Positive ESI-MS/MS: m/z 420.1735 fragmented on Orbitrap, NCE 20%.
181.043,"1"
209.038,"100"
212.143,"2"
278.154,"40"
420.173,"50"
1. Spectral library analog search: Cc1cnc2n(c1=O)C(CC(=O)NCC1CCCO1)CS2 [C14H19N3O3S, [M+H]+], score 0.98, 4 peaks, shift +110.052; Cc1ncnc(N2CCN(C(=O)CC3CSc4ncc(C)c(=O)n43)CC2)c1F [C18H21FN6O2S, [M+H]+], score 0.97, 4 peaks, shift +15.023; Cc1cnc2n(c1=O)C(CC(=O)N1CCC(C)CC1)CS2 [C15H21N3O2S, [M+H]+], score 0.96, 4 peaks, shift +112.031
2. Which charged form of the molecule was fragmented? [M+H]+
3. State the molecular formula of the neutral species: C24H25N3O2S
4. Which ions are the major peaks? 278.154 C19H20NO+; 209.038 C9H9N2O2S+
5. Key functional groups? amide; thioether; benzene ring; pyrimidine
6. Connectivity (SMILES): Cc1cnc2n(c1=O)C(CC(=O)NCCC(c1ccccc1)c1ccccc1)CS2
